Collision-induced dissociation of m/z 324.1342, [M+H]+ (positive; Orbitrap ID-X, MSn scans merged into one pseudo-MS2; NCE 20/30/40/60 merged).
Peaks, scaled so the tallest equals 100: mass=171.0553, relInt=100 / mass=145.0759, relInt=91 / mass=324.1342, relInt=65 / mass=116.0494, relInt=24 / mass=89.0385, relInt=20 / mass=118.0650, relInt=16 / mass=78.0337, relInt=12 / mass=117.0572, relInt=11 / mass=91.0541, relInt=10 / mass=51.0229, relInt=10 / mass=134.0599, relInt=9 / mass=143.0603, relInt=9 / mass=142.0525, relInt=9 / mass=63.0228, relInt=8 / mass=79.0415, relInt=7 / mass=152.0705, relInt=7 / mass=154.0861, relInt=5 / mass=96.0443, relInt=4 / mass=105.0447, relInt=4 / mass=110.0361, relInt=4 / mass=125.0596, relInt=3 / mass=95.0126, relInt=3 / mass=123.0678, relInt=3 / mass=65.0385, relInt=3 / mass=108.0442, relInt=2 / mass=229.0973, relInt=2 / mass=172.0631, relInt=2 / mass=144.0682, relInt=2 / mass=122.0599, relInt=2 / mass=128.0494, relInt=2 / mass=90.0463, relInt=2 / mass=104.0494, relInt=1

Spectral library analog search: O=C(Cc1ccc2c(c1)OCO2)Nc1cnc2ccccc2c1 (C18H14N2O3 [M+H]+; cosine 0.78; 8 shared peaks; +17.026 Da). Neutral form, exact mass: 323.1270. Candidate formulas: C18H17N3O3 (-0.2 ppm), C12H22ClF4NO2 (-1.8 ppm), C12H18N7O2P (+3.0 ppm); 21 CHNOPSFCl formulas within 5 ppm. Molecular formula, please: C18H17N3O3. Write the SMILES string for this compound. COc1ccc(NC(=O)c2cccn2-c2cccnc2)cc1OC. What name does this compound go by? N-(3,4-DIMETHOXYPHENYL)-1-(PYRIDIN-3-YL)-1H-PYRROLE-2-CARBOXAMIDE.
